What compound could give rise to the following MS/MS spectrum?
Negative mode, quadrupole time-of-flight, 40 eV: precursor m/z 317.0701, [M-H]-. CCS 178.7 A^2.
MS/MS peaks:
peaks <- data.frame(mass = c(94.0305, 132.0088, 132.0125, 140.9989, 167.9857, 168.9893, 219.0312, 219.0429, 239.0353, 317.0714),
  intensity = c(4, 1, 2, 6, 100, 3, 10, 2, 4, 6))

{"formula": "C16H15ClN2O3", "smiles": "O=C(Nc1ccc(Oc2ccncc2)c(Cl)c1)C1CCCO1"}
